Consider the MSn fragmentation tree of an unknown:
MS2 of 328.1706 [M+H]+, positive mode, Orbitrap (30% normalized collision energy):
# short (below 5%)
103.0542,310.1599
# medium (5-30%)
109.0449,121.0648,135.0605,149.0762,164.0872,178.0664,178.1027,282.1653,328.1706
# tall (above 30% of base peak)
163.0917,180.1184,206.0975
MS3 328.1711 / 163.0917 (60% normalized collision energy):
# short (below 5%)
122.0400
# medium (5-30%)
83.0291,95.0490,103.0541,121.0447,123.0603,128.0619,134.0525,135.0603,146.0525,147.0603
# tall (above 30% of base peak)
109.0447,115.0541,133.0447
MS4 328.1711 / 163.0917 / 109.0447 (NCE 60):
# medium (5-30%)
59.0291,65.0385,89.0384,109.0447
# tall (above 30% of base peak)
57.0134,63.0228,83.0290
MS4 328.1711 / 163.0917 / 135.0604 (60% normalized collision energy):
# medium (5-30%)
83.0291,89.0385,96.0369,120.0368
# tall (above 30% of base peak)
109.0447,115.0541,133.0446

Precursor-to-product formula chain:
C20H23FNO2+, minus C9H11NO2 gives C11H12F+, minus C4H6 gives C7H6F+
C20H23FNO2+, minus C9H11NO2 gives C11H12F+, minus C2H4 gives C9H8F+
Formula	C20H22FNO2
Smiles	O=C(C(O)Cc1ccccc1)N1CCC(c2ccc(F)cc2)CC1
Name	(2S)-1-[4-(4-fluorophenyl)piperidin-1-yl]-2-hydroxy-3-phenylpropan-1-one
